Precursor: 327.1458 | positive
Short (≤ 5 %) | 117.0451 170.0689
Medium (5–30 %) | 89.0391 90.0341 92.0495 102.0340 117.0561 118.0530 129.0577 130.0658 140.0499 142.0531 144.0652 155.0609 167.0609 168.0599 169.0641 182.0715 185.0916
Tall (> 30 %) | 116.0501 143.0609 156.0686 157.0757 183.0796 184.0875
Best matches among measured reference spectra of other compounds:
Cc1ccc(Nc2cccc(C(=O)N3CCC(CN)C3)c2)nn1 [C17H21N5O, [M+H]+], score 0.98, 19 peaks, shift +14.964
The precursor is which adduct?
[M+H]+
MolecularFormula:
C17H18N4O3
Major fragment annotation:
184.0875 C11H10N3+; 156.0686 C10H8N2+; 143.0609 C9H7N2+
Which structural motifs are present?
carboxylic acid, amide, aniline nitrogen, benzene ring, pyrrolidine
Proposed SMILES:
Cc1ccc(Nc2cccc(C(=O)N3CCC(C(=O)O)C3)c2)nn1
Instrument:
Bruker timsTOF Pro 2
CE:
60 eV
CCS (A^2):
176.8
